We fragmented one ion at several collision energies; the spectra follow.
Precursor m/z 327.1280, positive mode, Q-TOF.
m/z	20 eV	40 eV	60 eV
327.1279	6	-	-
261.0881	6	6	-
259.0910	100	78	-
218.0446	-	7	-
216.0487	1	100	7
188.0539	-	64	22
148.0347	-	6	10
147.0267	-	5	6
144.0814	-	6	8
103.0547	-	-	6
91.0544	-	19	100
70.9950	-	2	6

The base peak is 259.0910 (C14H15N2OS+) when the collision energy is low and 91.0544 (C7H7+) when it is high.
ADDUCT	[M+H]+
FRAGMENTS	259.0910 C14H15N2OS+, 216.0487 C12H10NOS+, 188.0539 C11H10NS+, 91.0544 C7H7+
FORMULA	C17H18N4OS
NAME	2-benzyl-N-[2-(1H-imidazol-1-yl)ethyl]-4-methyl-1,3-thiazole-5-carboxamide
SMILES	Cc1nc(Cc2ccccc2)sc1C(=O)NCCn1ccnc1
